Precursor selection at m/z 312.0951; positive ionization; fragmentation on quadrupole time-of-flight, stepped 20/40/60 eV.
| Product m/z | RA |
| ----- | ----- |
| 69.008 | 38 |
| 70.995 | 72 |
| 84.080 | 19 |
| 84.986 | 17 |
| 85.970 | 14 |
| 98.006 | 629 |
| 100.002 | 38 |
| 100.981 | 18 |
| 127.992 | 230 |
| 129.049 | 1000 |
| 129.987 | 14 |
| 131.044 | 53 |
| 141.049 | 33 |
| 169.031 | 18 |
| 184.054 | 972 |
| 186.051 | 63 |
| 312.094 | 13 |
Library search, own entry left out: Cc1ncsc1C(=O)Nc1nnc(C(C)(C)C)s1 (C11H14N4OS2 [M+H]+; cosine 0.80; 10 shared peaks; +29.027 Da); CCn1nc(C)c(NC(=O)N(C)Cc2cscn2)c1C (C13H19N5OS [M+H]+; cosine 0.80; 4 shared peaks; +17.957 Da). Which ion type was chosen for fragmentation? [M+H]+. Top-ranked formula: C12H17N5OS2. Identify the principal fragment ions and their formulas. 184.054 C7H10N3OS+, 129.049 C5H9N2S+, 127.992 C3H2N3OS+, 98.006 C4H4NS+, 69.008 C2HN2O+. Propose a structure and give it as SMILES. CN(Cc1cscn1)C(=O)Nc1nnc(C(C)(C)C)s1.
